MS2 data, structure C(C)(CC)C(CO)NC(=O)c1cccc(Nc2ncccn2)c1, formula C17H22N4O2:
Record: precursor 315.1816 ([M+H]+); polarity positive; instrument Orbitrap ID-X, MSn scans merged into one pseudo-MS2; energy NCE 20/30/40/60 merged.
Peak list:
"65.039","0.07"(C5H5+)  "75.023","0.06"(C6H3+)  "80.037","0.04"(C4H4N2+)  "92.049","0.07"(C6H6N+)  "97.040","0.03"
"102.034","0.04"(C7H4N+)  "116.049","0.04"(C8H6N+)  "130.040","0.07"  "143.060","0.27"  "170.071","1.00"(C10H8N3+)
"198.066","0.19"(C11H8N3O+)  "216.077","0.06"
